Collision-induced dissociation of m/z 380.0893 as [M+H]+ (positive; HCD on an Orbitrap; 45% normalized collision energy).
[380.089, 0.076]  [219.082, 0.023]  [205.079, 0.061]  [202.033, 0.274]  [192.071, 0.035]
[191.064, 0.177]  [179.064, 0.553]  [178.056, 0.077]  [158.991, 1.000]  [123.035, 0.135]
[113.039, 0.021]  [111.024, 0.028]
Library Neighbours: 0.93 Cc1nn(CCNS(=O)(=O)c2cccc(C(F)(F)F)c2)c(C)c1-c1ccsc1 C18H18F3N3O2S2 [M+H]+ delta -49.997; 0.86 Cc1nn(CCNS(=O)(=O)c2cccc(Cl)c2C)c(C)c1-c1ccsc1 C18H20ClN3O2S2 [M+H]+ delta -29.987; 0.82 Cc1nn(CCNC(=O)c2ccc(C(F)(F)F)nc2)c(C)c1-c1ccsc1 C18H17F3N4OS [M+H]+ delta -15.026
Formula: C17H18FN3O2S2
Smiles: Cc1nn(CCNS(=O)(=O)c2ccccc2F)c(C)c1-c1cccs1
